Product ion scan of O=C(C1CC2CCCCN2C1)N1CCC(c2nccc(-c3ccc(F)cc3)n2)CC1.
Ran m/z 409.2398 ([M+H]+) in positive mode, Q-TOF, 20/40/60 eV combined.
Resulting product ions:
409.2410	100	C24H30FN4O+
152.1073	57	C9H14NO+
124.1124	14	C8H14N+
122.0968	12	C8H12N+
258.1406	8	C15H17FN3+
134.0967	6	C9H12N+
241.1141	6	C15H14FN2+
407.2247	5
124.0761	5	C7H10NO+
150.0917	4	C9H12NO+
94.0654	2	C6H8N+
96.0812	2	C6H10N+
Ion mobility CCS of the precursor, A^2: 209.2
